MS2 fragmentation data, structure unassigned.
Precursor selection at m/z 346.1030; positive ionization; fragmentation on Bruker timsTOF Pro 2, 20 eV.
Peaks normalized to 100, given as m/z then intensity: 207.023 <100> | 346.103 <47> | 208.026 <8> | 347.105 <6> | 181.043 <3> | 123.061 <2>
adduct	[M+H]+
formula	C17H16FN3O2S
smiles	s1c(C(=O)NCCc2cccc(F)c2)c(C)c2c(=O)n(C)cnc12
